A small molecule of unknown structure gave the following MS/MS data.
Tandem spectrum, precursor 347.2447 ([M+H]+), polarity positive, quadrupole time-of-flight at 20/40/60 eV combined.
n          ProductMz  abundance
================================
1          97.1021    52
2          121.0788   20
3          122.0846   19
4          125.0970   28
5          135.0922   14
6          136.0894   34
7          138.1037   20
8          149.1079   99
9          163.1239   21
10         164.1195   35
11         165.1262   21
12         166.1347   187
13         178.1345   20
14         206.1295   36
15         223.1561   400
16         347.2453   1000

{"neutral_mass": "346.2369", "formula": "C19H30N4O2", "groups": "amide; pyridine", "smiles": "CCN(C)c1cc(CNC(=O)CNC(=O)CC2CCCCC2)ccn1"}
